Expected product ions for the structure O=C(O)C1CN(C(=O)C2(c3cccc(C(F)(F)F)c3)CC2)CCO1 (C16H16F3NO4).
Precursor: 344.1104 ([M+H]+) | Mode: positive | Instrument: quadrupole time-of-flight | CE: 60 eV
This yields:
MAJOR, above 30% of base peak: 116.062 [C9H8+], 145.045 [C10H6F+], 164.044 [C10H6F2+], 165.051 [C10H7F2+]
MODERATE, 5-30%: 115.055 [C9H7+], 159.042 [C8H6F3+], 183.043 [C10H6F3+], 185.058 [C10H8F3+]
CCS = 171.4
